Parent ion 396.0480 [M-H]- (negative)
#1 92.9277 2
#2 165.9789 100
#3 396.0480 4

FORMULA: C19H15N3O3S2
FRAGMENTS: 165.9789 C7H4NS2-
SMILES: COc1cc(C=C(C#N)C(N)=O)cc(CSc2nc3ccccc3s2)c1O
NAME: Tyrphostin AG 825
INSTRUMENT: Orbitrap ID-X
COLLISION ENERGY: NCE 15%
